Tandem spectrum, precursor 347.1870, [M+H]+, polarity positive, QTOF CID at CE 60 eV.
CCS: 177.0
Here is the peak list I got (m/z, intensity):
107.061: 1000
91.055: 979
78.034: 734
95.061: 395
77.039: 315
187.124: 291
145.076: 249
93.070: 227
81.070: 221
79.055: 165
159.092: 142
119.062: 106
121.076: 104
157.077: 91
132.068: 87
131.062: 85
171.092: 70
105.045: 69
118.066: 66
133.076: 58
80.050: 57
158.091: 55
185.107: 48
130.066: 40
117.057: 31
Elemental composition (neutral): C21H22N4O
Deduced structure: c1ccc(Cc2noc(C34CCCC3CN(c3ccccn3)C4)n2)cc1
